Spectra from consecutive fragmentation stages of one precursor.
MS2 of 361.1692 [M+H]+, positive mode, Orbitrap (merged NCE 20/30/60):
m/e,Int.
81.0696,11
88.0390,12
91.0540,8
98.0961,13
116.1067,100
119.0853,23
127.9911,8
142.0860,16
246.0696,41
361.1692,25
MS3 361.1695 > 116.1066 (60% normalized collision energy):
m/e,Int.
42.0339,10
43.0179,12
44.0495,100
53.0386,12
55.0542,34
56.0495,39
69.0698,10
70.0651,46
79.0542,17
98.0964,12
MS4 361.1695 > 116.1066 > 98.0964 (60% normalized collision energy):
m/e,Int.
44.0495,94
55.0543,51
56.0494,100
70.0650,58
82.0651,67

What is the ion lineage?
C18H25N4O2S+ -(C12H11N3OS)-> C6H14NO+ -(H2O)-> C6H12N+
Deduce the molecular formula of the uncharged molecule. C18H24N4O2S. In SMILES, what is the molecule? CC(C)(c1ccccc1)c1nnc(NC(=O)N2CCCC(CO)C2)s1.
